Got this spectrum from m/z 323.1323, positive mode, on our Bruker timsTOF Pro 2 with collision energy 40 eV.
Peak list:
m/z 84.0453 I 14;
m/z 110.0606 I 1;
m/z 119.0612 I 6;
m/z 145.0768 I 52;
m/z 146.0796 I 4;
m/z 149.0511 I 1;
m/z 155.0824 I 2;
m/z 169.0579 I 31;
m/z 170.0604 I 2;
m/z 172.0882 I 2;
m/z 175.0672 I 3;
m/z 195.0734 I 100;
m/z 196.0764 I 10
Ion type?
[M+H]+
Which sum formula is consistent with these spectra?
C15H16F2N4O2
Groups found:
amide; lactam; benzene ring; imidazole
Structure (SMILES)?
CC(NC(=O)C1CCC(=O)N1)c1nc2ccccc2n1C(F)F
